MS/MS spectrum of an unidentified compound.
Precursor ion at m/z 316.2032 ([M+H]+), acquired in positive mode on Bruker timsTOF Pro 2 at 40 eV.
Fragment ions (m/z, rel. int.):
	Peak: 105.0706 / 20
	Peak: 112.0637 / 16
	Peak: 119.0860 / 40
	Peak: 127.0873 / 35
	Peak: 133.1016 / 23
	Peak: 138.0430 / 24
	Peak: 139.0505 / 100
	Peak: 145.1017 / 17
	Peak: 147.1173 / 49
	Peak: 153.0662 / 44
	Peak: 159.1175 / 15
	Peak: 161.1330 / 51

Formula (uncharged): C18H25N3O2
In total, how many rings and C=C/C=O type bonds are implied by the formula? 8
2D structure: COc1c(C(=O)NCCc2c(C)cc(C)cc2C)c(C)nn1C
